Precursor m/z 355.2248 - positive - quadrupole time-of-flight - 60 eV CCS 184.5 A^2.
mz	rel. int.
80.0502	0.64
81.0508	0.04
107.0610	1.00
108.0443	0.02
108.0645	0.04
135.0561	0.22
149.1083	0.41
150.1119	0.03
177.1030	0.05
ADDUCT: [M+H]+
FORMULA: C19H26N6O
GROUPS: amide; piperidine; pyrazole; pyrimidine
SMILES: CCCn1ncc(C(=O)N2CCCC(c3ccnc(N)n3)C2)c1C1CC1
